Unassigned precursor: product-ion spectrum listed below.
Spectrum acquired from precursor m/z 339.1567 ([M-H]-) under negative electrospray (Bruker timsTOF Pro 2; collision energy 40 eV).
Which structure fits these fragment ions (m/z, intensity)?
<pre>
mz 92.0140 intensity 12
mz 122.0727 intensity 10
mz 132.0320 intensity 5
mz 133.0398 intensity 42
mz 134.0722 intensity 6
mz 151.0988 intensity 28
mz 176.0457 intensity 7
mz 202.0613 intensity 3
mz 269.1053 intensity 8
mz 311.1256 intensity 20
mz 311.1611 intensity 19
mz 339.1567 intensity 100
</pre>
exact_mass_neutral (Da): 340.1648. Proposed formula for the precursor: C17H19N6O2-. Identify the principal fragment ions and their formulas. 311.1611 C16H19N6O-; 311.1256 C15H15N6O2-; 151.0988 C7H11N4-; 133.0398 C7H5N2O-; 122.0727 C6H8N3-. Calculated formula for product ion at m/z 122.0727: C6H8N3-. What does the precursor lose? CO (carbon monoxide) to 311.1611; C2H4 (ethylene) to 311.1256. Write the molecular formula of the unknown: C17H20N6O2. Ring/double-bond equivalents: 11. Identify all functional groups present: amide; piperidine; furan; pyrazole. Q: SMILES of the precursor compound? CCn1cnnc1C1CCN(C(=O)c2cc(-c3ccco3)[nH]n2)CC1.
